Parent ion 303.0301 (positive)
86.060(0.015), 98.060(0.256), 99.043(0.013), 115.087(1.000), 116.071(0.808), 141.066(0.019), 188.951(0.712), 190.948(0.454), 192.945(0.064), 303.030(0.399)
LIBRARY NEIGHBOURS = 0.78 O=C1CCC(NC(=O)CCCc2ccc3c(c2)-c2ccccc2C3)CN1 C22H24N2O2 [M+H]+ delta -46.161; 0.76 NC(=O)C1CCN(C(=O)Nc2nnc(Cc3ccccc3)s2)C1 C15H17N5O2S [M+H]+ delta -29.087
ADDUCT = [M+H]+
FORMULA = C12H12Cl2N2O3
FRAGMENTS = 188.951 C7H3Cl2O2+, 115.087 C5H11N2O+, 98.060 C5H8NO+
SMILES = N1(C(=O)c2c(O)cc(Cl)cc2Cl)CC(CC(N)=O)C1
INSTRUMENT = Bruker timsTOF Pro 2
COLLISION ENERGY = 20 eV
CCS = 164.0
